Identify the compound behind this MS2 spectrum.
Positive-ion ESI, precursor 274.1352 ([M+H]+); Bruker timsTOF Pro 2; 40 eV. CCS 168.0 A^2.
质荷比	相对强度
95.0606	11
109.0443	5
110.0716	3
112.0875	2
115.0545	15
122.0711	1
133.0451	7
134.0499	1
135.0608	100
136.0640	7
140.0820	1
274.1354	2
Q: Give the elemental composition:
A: C15H16FN3O
Q: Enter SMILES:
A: Cc1c(NC(=O)C2CCc3cc(F)ccc32)cnn1C
Q: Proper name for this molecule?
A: N-(1,5-dimethyl-1H-pyrazol-4-yl)-5-fluoro-2,3-dihydro-1H-indene-1-carboxamide
